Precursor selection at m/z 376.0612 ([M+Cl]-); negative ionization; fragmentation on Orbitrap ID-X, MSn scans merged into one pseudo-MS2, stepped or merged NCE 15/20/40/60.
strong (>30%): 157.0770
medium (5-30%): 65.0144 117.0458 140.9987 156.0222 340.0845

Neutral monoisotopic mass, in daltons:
341.0931
Possible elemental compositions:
C16H20FNO2S2 (-0.4 ppm), C12H16F4N3O2P (+0.5 ppm), C11H15N7O4S (+3.4 ppm), C18H16ClN3O2 (-3.8 ppm); 39 CHNOPSFCl formulas within 5 ppm
Identify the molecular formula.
C18H16ClN3O2
Loss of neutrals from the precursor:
ClH (hydrogen chloride) to 340.0845
Compound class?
Quinolines and derivatives
What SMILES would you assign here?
c1cccc2nc(C)cc(NC(=O)Nc3cc(Cl)ccc3OC)c12
